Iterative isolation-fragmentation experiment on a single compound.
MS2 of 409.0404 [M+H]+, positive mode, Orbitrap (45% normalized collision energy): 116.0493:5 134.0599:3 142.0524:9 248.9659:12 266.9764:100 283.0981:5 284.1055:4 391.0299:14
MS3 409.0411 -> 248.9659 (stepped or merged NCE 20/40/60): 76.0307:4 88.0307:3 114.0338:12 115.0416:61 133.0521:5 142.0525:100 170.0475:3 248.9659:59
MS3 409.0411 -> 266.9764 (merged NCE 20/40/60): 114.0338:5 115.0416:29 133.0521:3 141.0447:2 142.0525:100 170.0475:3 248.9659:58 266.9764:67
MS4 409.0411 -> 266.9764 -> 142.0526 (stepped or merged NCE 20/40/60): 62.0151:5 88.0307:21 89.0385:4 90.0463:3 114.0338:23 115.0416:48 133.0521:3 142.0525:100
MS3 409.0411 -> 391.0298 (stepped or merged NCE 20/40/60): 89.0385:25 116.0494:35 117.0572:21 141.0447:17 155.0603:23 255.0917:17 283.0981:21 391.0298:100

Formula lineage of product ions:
C18H14BrN6O+ -(C8H8N4)-> C10H6BrN2O+
C18H14BrN6O+ -(H2O)-> C18H12BrN6+
{"formula": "C18H13BrN6O", "smiles": "O=C(Nc1cn[nH]c1-c1ccccn1)c1ccn(-c2ccc(Br)cc2)n1"}
